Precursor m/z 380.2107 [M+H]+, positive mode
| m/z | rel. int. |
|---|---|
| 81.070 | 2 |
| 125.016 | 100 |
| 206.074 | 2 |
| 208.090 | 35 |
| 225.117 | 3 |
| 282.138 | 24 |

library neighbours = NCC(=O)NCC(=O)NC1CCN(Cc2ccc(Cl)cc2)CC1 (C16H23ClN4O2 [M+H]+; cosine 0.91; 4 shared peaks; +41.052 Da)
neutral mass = 379.2027
formula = C20H30ClN3O2
fragments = 282.138 C14H21ClN3O+, 208.090 C12H15ClN+, 125.016 C7H6Cl+
diagnostic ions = 125.016 = chlorobenzyl
groups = amide, tertiary amine, benzene ring, piperidine, aryl chloride
smiles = CC(C)CCC(=O)NCC(=O)NC1CCN(Cc2ccc(Cl)cc2)CC1
instrument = Bruker timsTOF Pro 2
collision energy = 40 eV
ccs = 197.3
